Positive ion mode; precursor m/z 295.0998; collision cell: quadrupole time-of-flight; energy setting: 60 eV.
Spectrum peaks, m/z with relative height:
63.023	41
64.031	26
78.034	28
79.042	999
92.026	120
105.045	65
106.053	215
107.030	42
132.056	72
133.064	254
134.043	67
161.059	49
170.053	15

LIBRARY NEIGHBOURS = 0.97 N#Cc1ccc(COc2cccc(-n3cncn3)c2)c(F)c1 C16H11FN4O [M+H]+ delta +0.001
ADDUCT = [M+H]+
NEUTRAL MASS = 294.0917
FORMULA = C16H11FN4O
PRECURSOR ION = C16H12FN4O+
GROUPS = nitrile, benzene ring, aryl fluoride
SMILES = N#Cc1cc(F)ccc1COc1cccc(-n2cncn2)c1
